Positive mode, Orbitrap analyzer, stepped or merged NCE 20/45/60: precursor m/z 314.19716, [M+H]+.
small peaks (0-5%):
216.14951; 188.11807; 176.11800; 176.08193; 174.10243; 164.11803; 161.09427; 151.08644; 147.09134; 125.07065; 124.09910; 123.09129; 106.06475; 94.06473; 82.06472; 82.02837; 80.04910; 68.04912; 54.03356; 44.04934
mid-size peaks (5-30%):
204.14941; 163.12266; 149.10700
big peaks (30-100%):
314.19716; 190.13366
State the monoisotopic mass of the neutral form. 313.1903
Candidate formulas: C9H27N7O3S (+0.9 ppm), C17H23N5O (-1.2 ppm), C12H23F4N5 (+3.0 ppm), C16H27NO5 (+3.1 ppm); 9 CHNOPSFCl formulas within 5 ppm
Based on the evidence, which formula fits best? C17H23N5O
Which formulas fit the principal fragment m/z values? 216.14951 C13H18N3+; 204.14941 C12H18N3+; 190.13366 C11H16N3+; 176.11800 C10H14N3+; 149.10700 C9H13N2+; 147.09134 C9H11N2+; 82.02837 C4H4NO+
Moieties: tertiary amine; piperazine; pyrimidine
Tentative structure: Cc1nc(C2CC2)nc(N2CCN(Cc3cocn3)CC2)c1C
Identify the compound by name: 2-cyclopropyl-4,5-dimethyl-6-{4-[(1,3-oxazol-4-yl)methyl]piperazin-1-yl}pyrimidine
